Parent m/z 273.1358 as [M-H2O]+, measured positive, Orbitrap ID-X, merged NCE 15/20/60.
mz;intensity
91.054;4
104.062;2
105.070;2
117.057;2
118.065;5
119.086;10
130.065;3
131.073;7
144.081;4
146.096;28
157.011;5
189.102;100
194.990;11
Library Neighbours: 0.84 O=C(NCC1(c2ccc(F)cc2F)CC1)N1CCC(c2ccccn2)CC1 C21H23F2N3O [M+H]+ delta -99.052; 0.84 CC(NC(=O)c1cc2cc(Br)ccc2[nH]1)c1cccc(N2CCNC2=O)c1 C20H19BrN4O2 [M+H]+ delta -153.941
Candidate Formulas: C16H21NO4 (-0.5 ppm), C11H22ClN5O2 (+2.4 ppm), C9H21N7O2S (-2.9 ppm), C10H22N5O3P (+3.0 ppm), C9H18F5N5 (-4.5 ppm); 10 CHNOPSFCl formulas within 5 ppm
Formula: C16H21NO4
